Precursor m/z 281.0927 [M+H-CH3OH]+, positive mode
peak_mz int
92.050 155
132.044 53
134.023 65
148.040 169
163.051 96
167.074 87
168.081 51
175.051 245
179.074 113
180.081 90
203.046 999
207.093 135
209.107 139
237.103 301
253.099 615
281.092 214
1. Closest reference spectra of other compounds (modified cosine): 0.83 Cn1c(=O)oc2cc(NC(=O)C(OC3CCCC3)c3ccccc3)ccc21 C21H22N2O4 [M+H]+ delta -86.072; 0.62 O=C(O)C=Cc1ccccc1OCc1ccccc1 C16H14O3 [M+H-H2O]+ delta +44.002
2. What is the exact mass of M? 312.1110
3. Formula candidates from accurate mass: C17H16N2O4 (+2.0 ppm), C15H21O5P (-3.3 ppm), C11H25N2O2PS2 (+6.8 ppm), C13H22ClFO5 (-7.5 ppm), C14H20N2O4S (-8.8 ppm); 53 CHNOPSFCl formulas within 10 ppm
4. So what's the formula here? C17H16N2O4
5. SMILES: COC(C(=O)Nc1ccc2c(c1)oc(=O)n2C)c1ccccc1
6. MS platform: Bruker timsTOF Pro 2
7. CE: stepped 20/40/60 eV
8. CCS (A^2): 177.2
